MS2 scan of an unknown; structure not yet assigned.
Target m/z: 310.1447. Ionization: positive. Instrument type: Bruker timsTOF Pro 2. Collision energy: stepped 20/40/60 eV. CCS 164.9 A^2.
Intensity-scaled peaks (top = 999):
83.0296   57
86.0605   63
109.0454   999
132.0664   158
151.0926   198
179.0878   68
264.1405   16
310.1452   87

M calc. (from [M+H]+): 310.1447 - 1.0073 = 309.1374 Da
Even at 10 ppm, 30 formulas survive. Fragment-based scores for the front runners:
C16H20FNO4 -0.7 ppm, 100%
C10H21FN5O3P +2.6 ppm, 100%
C9H17F2N7O3 +4.3 ppm, 100%
C12H16FN7O2 +8.0 ppm, 89%
C14H17F2N5O -8.7 ppm, 90%
Fragment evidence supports C16H20FNO4 and C9H17F2N7O3 equally; accepted formula C16H20FNO4 at -0.7 ppm with RDBE 7.
Explaining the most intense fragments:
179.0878 C11H12FO+, loss of C5H9NO3
151.0926 C10H12F+, loss of C6H9NO4
132.0664 C5H10NO3+, loss of C11H11FO
109.0454 C7H6F+, loss of C9H15NO4; fluorobenzyl
86.0605 C4H8NO+, loss of C12H13FO3
Structural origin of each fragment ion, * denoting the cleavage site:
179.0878 *C(=O)C(C)CCc1ccccc1F
151.0926 *C(C)CCc1ccccc1F
132.0664 *N1CCOC(C(=O)O)C1
109.0454 *Cc1ccccc1F
The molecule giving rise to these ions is CC(CCc1ccccc1F)C(=O)N1CCOC(C(=O)O)C1 (C16H20FNO4).
